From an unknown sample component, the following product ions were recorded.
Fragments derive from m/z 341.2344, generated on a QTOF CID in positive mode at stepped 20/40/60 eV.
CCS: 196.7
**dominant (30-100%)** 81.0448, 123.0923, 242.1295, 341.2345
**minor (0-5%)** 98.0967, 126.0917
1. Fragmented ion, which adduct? [M+H]+
2. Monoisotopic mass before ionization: 340.2263
3. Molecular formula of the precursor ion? C20H29N4O+
4. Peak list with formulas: 242.1295 C14H16N3O+; 123.0923 C7H11N2+; 81.0448 C4H5N2+
5. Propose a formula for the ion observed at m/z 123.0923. C7H11N2+
6. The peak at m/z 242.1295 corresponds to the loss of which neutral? C6H13N
7. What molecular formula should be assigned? C20H28N4O
8. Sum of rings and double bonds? 9
9. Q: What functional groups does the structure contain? amide; aniline nitrogen; benzene ring; piperidine; pyrazole
10. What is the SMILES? CCCn1cc(CNc2ccc(C(=O)N3CCCCC3C)cc2)cn1
